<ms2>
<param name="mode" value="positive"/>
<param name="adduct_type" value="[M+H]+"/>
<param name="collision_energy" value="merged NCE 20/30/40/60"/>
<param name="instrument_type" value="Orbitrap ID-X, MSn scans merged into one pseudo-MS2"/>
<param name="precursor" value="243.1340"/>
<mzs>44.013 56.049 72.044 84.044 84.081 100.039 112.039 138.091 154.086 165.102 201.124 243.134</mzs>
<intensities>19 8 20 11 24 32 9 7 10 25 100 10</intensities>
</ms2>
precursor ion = C11H19N2O4+
formula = C11H18N2O4
class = Carboxylic acids and derivatives / Carboxylic acid derivatives
smiles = CC(=O)N(O)CCCCCN1C(=O)CCC1=O
name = UNII-73HDP58ZFK
